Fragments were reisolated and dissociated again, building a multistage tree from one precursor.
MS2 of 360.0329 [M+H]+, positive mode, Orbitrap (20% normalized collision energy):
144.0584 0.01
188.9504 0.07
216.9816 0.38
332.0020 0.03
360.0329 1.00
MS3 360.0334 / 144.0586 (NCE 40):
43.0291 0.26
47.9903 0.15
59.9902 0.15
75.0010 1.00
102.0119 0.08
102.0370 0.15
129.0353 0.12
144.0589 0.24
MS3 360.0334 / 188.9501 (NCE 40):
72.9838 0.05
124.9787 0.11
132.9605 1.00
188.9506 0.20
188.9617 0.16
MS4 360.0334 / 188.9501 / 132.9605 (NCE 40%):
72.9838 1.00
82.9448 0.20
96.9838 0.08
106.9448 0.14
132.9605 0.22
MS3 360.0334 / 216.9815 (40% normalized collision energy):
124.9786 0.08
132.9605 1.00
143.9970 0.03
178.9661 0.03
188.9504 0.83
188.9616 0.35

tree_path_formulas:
C14H16Cl2N3O2S+, minus C9H6Cl2O2 gives C5H10N3S+
C14H16Cl2N3O2S+, minus C7H13N3S gives C7H3Cl2O2+, minus C2O2 gives C5H3Cl2+
C14H16Cl2N3O2S+, minus C5H9N3S gives C9H7Cl2O2+
Q: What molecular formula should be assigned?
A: C14H15Cl2N3O2S
Q: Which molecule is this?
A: 3,5-dichloro-4-ethoxy-N-(5-isopropyl-1,3,4-thiadiazol-2-yl)benzamide
Q: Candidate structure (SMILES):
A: CCOc1c(Cl)cc(C(=O)Nc2nnc(C(C)C)s2)cc1Cl
